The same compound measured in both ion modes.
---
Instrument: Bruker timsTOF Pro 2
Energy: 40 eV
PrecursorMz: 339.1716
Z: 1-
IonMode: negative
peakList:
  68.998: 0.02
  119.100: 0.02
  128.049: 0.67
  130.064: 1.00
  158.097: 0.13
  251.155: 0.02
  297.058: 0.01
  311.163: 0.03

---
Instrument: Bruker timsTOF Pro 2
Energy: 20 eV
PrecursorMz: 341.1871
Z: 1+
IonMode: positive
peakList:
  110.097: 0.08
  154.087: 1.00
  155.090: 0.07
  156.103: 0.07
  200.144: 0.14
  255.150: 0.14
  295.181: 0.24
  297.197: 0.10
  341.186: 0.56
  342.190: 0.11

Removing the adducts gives 340.1789 from 339.1716 as [M-H]-, 340.1798 from 341.1871 as [M+H]+.
Formula:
C20H24N2O3
Write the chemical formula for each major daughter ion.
from the [M+H]+ precursor, 297.197 C19H25N2O+; 295.181 C19H23N2O+; 255.150 C16H19N2O+; 200.144 C14H18N+; 154.087 C8H12NO2+
Structure, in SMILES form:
O=C(O)C1CCC(C(=O)N2CC3(CCC3)c3ccccc32)N1C1CC1
